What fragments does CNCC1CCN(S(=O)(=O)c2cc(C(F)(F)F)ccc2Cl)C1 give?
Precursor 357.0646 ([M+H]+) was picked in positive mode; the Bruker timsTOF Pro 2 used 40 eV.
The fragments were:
82.0656 21 C5H8N+
83.0733 20 C5H9N+
178.9878 81
206.9939 79
242.9495 100 C7H3ClF3O2S+
271.9763 25 C8H6ClF3NO2S+
326.0234 52 C12H12ClF3NO2S+
357.0656 20 C13H17ClF3N2O2S+
Ion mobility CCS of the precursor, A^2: 175.2
